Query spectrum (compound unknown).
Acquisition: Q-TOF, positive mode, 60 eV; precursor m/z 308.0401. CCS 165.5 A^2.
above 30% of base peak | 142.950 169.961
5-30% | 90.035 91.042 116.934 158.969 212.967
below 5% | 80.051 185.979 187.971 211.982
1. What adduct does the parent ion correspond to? [M+H]+
2. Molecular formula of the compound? C13H14BrN3O
3. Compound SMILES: Cc1nc(NC(=O)C2(C#N)CCCC2)ccc1Br
